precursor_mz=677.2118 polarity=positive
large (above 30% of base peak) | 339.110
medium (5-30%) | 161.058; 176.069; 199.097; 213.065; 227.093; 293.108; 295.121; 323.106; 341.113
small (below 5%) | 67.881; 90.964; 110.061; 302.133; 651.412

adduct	[2M+H]+
formula	C17H14N4O4
precursor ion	C34H29N8O8+
smiles	O=C(O)c1ccc(C(=O)Nc2cccc(-c3nc(C4CC4)n[nH]3)c2)o1
instrument	Bruker timsTOF Pro 2
collision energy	60 eV
ccs	293.9
